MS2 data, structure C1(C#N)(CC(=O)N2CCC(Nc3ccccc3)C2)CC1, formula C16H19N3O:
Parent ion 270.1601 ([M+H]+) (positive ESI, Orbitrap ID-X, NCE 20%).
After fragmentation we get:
large [above 30% of base peak]	270.1602 [C16H20N3O+], 70.0650 [C4H8N+]
medium [5-30%]	177.1023 [C10H13N2O+], 242.1289 [C14H16N3O+], 149.0709 [C8H9N2O+], 94.0651 [C6H8N+]
small [below 5%]	146.0963 [C10H12N+], 118.0650 [C8H8N+]
